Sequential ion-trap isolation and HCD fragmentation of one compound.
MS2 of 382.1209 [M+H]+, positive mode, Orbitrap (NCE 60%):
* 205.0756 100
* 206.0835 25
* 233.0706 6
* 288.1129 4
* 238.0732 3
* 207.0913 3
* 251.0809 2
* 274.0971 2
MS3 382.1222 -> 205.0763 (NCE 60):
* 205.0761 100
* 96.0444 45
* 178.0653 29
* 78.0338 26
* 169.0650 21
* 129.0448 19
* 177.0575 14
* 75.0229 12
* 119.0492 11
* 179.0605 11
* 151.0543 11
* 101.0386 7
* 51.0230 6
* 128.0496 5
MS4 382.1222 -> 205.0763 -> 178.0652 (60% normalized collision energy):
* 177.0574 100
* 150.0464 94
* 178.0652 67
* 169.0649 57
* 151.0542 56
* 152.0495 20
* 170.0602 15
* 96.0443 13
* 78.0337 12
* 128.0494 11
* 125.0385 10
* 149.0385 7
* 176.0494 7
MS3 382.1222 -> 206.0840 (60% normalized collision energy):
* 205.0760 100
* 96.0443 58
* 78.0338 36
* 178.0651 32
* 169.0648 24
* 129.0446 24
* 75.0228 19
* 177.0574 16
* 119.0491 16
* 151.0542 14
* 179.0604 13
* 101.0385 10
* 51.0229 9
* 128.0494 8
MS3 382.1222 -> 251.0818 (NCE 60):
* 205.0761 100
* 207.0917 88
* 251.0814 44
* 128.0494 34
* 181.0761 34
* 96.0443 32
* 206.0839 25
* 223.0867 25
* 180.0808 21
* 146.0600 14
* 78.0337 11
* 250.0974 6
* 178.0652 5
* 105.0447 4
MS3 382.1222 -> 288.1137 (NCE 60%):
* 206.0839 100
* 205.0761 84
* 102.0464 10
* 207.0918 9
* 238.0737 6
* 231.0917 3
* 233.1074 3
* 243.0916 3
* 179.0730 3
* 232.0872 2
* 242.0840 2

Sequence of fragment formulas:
C20H20N3O3S+ -(C6H11NO3S)-> C14H9N2+ -(CHN)-> C13H8N+
C20H20N3O3S+ -(C2H6O2S)-> C18H14N3O+
{"formula": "C20H19N3O3S", "class": "Organic acids and derivatives > Carboxylic acids and derivatives > Amino acids, peptides, and analogues", "smiles": "CSCCC(NC(=O)c1cc(-c2ccccn2)nc2ccccc12)C(=O)O"}
